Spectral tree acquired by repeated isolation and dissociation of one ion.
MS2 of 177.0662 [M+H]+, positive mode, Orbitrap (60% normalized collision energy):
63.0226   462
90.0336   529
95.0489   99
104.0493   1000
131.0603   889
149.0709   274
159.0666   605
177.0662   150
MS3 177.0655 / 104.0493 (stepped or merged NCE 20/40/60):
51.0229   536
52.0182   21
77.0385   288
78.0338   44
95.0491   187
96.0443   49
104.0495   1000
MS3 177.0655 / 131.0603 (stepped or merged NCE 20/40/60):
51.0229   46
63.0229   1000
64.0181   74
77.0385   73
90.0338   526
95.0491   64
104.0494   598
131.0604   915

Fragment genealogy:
C9H9N2O2+, minus CH2O2 gives C8H7N2+
What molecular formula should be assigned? C9H8N2O2
Give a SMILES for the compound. Cc1nc2c(C(=O)O)cccc2[nH]1
